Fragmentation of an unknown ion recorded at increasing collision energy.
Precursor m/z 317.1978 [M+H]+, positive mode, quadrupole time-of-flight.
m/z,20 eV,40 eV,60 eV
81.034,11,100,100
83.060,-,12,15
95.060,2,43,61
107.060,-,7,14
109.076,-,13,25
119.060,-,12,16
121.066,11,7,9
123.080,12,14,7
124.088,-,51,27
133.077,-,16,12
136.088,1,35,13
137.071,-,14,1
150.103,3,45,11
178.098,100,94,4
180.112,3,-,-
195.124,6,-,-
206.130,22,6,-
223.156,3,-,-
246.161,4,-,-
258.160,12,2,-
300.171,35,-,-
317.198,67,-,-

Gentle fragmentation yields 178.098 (C9H12N3O+) as the main ion, while stronger fragmentation makes 81.034 (C5H5O+) the main ion.
fragments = 300.171 C17H22N3O2+, 258.160 C15H20N3O+, 206.130 C11H16N3O+, 178.098 C9H12N3O+, 150.103 C8H12N3+, 137.071 C7H9N2O+, 136.088 C7H10N3+, 133.077 C8H9N2+
formula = C17H24N4O2
smiles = CC(CCc1ccco1)NC1CCC(=O)NC1c1cnn(C)c1
name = (5R,6S)-5-{[4-(furan-2-yl)butan-2-yl]amino}-6-(1-methyl-1H-pyrazol-4-yl)piperidin-2-one
